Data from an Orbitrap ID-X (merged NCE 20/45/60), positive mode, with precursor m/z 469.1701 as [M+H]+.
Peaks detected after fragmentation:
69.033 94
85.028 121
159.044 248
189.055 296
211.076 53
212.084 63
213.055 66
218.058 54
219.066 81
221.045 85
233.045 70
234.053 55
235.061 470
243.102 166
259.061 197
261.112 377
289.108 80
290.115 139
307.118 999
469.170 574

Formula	C22H28O11
Np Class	Polyketides / Chromanes / Chromones
Smiles	COc1c2c(cc3oc(COC4OC(CO)C(O)C(O)C4O)cc(=O)c13)OC(C(C)(C)O)C2
Name	Prim-O-glucosylcimifugin
Reported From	Saposhnikovia divaricata
